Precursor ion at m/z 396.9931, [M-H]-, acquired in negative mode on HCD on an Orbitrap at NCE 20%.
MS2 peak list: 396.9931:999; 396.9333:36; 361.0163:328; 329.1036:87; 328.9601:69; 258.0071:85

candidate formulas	C10H17ClFO9PS (+0.1 ppm), C15H12Cl2N4O3S (-0.9 ppm), C16H13Cl2N2O4P (+3.5 ppm); 122 CHNOPSFCl formulas within 5 ppm
formula	C15H12Cl2N4O3S
fragments	361.0163 C15H10ClN4O3S-
groups	amide, methoxy, benzene ring, aryl chloride
smiles	c1(-c2noc(C)c2C(=O)Nc2nnc(COC)s2)c(Cl)cccc1Cl
